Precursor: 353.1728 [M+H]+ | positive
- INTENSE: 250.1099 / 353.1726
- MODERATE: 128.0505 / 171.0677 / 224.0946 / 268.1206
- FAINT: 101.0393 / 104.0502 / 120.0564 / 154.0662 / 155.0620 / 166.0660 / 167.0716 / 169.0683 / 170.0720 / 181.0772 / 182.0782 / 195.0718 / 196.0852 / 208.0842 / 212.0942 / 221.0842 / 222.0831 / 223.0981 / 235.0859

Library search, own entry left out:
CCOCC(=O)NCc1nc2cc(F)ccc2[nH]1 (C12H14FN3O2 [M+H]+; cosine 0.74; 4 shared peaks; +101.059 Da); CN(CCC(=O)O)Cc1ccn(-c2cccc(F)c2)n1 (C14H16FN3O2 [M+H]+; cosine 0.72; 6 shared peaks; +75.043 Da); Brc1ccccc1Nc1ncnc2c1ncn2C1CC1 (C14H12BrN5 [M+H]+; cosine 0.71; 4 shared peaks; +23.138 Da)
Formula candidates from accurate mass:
C15H21FN6O3 (-1.1 ppm), C18H20N6O2 (+2.1 ppm), C10H24N8O4S (+4.0 ppm), C16H30FO3PS (+5.1 ppm), C14H26ClFN4O3 (-6.3 ppm); 58 CHNOPSFCl formulas within 10 ppm
What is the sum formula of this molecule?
C18H20N6O2
Formula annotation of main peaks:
268.1206 C14H14N5O+; 250.1099 C14H12N5+; 224.0946 C12H10N5+; 223.0981 C13H11N4+
Proposed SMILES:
CC(C)NC(=O)OC1CN(c2cc(-c3ccccc3)nc3ncnn23)C1
Which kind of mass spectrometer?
Bruker timsTOF Pro 2
Energy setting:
20/40/60 eV combined
Collision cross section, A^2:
190.8
